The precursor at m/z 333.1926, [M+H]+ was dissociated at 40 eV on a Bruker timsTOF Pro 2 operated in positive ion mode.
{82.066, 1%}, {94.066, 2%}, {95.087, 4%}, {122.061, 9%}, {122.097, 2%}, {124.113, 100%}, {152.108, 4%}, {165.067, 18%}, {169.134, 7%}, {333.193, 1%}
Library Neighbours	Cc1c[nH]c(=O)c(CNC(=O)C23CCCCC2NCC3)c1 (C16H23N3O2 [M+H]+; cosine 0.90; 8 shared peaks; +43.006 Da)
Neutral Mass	332.1848
Formula	C17H24N4O3
Fragments	169.134 C9H17N2O+; 165.067 C8H9N2O2+; 152.108 C9H14NO+; 124.113 C8H14N+; 122.061 C7H8NO+; 95.087 C7H11+
Rdbe	8
Groups	amide; secondary amine; pyrrolidine; pyrimidine
Smiles	O=C(NCc1cn(C2CC2)c(=O)[nH]c1=O)C12CCCCC1NCC2
